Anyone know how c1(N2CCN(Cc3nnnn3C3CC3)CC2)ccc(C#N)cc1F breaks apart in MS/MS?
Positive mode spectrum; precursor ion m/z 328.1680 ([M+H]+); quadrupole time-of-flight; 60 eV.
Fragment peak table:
high at m/z 147.0359.
mid at m/z 120.0250 134.0408 148.0351 155.0361 160.0440 175.0675 188.0625 203.0859.
low at m/z 70.0669 100.0193 127.0297 149.0520 155.0609 161.0514 163.0677 187.0679 202.0779.
Collision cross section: 179.5
